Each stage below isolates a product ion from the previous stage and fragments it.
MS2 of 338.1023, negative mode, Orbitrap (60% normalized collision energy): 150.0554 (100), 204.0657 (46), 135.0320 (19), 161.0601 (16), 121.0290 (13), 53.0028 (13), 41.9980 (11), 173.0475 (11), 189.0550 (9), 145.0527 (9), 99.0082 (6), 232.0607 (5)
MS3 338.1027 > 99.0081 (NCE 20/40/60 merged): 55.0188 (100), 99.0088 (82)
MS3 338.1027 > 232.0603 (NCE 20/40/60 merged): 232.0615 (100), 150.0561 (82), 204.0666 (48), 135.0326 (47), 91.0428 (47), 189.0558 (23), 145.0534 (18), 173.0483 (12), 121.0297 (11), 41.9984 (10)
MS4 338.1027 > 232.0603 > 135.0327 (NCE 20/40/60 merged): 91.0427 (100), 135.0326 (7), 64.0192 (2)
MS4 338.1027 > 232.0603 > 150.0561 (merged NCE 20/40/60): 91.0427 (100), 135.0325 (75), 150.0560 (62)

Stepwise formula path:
C19H16NO5- -(C15H13NO2)-> C4H3O3-
C19H16NO5- -(C7H6O)-> C12H10NO4- -(C5H5O2)-> C7H5NO2-
C19H16NO5- -(C7H6O)-> C12H10NO4- -(C4H2O2)-> C8H8NO2-
- How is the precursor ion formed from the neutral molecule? [M-H]-
- Write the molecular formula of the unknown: C19H17NO5
- Which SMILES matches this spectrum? COC(=O)c1ccc(NC(=O)C2CC(=O)OC2c2ccccc2)cc1
